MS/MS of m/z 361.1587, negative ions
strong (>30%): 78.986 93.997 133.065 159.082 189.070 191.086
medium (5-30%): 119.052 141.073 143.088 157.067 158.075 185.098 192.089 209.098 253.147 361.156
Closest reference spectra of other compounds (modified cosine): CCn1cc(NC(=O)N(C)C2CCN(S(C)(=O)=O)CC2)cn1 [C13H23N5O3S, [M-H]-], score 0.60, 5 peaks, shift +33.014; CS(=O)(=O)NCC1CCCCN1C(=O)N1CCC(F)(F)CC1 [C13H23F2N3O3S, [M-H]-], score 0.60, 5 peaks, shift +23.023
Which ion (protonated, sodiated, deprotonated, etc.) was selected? [M-H]-
Which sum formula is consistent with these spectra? C19H26N2O3S
Which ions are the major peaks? 191.086 C7H15N2O2S-, 159.082 C11H11O-, 133.065 C9H9O-, 93.997 CH4NO2S-, 78.986 CH3O2S-
Structure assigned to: N-[(1-{[5-(4-methylphenyl)furan-2-yl]methyl}piperidin-2-yl)methyl]methanesulfonamide
Best-matching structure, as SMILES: Cc1ccc(-c2ccc(CN3CCCCC3CNS(C)(=O)=O)o2)cc1
Instrument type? Bruker timsTOF Pro 2
Energy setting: 40 eV
CCS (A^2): 198.1
